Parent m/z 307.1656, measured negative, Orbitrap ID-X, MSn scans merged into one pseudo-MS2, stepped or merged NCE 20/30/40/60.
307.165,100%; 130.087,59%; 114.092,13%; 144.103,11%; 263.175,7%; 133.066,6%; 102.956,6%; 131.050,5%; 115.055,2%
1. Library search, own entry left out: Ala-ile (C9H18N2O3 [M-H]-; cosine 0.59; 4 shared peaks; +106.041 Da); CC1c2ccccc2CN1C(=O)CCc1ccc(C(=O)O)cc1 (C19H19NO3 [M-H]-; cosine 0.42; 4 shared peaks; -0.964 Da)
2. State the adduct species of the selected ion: [M-H]-
3. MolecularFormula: C16H24N2O4
4. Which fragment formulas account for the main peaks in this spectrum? 144.103 C7H14NO2-, 130.087 C6H12NO2-, 114.092 C6H12NO-
5. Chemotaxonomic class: Peptidomimetics / Hybrid peptides
6. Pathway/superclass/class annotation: Amino acids and Peptides / Small peptides
7. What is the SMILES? CC(C)CC(NC(=O)C(O)C(N)Cc1ccccc1)C(=O)O
8. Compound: Bestatin
9. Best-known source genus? Streptomyces
